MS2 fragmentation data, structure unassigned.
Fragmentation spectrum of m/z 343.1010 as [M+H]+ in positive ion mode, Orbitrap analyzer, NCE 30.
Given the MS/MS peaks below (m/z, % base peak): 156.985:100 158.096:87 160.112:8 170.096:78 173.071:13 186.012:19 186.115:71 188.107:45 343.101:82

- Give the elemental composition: C19H16ClFN2O
- So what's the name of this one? (2-CHLORO-5-FLUOROPHENYL)(1-METHYL-1,3,4,6-TETRAHYDRO-5H-AZEPINO[5,4,3-CD]INDOL-5-YL)METHANONE
- What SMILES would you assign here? Cn1cc2c3c(cccc31)CN(C(=O)c1cc(F)ccc1Cl)CC2
